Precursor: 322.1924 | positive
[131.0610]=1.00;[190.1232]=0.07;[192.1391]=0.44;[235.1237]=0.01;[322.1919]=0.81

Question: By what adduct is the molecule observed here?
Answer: [M+H]+
Question: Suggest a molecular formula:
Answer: C20H23N3O
Question: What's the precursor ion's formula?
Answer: C20H24N3O+
Question: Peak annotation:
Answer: 192.1391 C12H18NO+, 190.1232 C12H16NO+, 131.0610 C8H7N2+
Question: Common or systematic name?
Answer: 6-[(3,5-dimethyl-2-phenylmorpholin-4-yl)methyl]-1H-indazole
Question: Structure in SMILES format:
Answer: CC1COC(c2ccccc2)C(C)N1Cc1ccc2cn[nH]c2c1
Question: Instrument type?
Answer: Bruker timsTOF Pro 2
Question: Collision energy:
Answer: 20 eV
Question: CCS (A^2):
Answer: 180.5
